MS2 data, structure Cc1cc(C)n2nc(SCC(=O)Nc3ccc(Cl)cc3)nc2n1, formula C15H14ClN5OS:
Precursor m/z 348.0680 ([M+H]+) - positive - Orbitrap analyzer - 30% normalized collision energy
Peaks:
```text
181.0542 : 7 [C7H9N4S+]
193.0543 : 69 [C8H9N4S+]
211.0650 : 5
221.0494 : 100 [C9H9N4OS+]
330.0577 : 4 [C15H13ClN5S+]
348.0681 : 2 [C15H15ClN5OS+]
```
